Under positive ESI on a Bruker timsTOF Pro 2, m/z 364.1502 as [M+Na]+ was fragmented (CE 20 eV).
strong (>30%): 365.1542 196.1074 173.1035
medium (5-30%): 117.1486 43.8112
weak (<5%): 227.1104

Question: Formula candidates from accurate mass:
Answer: C15H32ClNOS2 (-1.2 ppm), C14H24N5O3P (-2.0 ppm), C16H19N7O2 (+2.8 ppm); 44 CHNOPSFCl formulas within 10 ppm
Question: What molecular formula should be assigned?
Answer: C16H19N7O2
Question: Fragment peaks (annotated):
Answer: 196.1074 C9H14N3O2+
Question: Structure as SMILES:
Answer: Cc1noc(C2CN(Cc3nnnn3-c3ccccc3)CC(C)O2)n1
